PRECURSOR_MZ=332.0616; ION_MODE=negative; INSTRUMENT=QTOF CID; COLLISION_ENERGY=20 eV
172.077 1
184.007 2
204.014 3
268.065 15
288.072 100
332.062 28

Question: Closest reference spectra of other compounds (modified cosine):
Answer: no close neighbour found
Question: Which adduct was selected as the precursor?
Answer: [M-H]-
Question: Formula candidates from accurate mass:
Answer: C13H16FNO6S (+1.9 ppm), C14H18ClFNO3P (-2.4 ppm), C11H18F3NO3S2 (+2.6 ppm), C15H13FN3O3P (+3.1 ppm), C9H7F4N9O (-6.3 ppm); 79 CHNOPSFCl formulas within 10 ppm
Question: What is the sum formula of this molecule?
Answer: C13H16FNO6S
Question: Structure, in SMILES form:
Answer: COc1ccc(S(=O)(=O)N2CCC(OC)(C(=O)O)C2)c(F)c1
Question: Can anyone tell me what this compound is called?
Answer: 1-(2-fluoro-4-methoxybenzenesulfonyl)-3-methoxypyrrolidine-3-carboxylic acid
